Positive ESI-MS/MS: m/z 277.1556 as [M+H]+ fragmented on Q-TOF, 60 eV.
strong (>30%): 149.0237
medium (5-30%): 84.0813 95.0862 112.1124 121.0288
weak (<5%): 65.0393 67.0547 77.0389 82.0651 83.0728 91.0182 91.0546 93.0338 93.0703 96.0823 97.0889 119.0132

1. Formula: C15H20N2O3
2. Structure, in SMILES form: CC(N)C1CCCCN1C(=O)c1cccc2c1OCO2
